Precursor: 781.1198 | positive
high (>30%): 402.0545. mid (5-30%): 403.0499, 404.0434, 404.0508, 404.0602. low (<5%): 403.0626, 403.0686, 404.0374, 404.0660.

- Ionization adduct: [2M+Na]+
- Neutral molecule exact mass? 379.0645
- Assigned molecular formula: C18H18ClNO4S
- Instrument: Bruker timsTOF Pro 2
- Which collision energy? 20 eV
- CCS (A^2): 255.8
